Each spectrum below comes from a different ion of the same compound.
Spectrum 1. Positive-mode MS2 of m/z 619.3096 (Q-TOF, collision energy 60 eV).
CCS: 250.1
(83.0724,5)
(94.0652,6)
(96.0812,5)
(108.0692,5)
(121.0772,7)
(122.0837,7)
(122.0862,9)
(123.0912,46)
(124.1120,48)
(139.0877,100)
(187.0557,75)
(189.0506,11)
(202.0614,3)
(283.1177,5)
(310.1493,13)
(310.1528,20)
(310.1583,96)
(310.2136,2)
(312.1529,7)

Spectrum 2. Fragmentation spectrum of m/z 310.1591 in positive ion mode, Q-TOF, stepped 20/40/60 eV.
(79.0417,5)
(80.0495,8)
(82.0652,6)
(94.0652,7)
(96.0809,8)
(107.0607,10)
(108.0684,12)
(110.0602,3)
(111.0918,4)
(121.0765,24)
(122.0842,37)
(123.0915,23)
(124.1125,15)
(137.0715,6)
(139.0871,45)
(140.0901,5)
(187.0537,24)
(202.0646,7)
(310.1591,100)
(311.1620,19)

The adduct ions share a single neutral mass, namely 309.1512 from 619.3096 as [2M+H]+; 309.1518 from 310.1591 as [M+H]+.
FORMULA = C15H23N3O2S
FRAGMENTS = from the [2M+H]+ precursor, 310.1583 C15H24N3O2S+, 124.1120 C8H14N+, 123.0912 C7H11N2+, 122.0837 C7H10N2+, 121.0772 C7H9N2+
SMILES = CN(C)c1ccc(S(=O)(=O)N2CCCC2C2CCC2)cn1
NAME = 5-[(2-cyclobutylpyrrolidin-1-yl)sulfonyl]-N,N-dimethylpyridin-2-amine
